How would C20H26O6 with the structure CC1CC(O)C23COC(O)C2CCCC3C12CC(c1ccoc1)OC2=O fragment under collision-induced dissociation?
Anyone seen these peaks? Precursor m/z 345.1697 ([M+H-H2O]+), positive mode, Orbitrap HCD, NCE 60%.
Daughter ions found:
67.054 931 C5H7+
79.054 790 C6H7+
81.033 635 C5H5O+
91.054 730 C7H7+
93.070 777 C7H9+
95.049 622 C6H7O+
105.070 999 C8H9+
131.085 588 C10H11+
